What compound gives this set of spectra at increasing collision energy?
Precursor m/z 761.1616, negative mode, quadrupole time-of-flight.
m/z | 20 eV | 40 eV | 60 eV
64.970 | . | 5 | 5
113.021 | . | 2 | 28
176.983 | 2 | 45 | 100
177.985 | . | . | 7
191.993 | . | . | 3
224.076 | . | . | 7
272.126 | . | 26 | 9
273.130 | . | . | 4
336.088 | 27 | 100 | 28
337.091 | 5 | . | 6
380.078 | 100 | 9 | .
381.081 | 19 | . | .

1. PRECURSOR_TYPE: [2M-H]-
2. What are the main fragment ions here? 176.983 C6H3F2O2S-
3. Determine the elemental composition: C18H17F2NO4S
4. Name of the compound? 1-(3,4-difluorobenzenesulfonyl)-4-phenylpiperidine-4-carboxylic acid
5. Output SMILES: O=C(O)C1(c2ccccc2)CCN(S(=O)(=O)c2ccc(F)c(F)c2)CC1
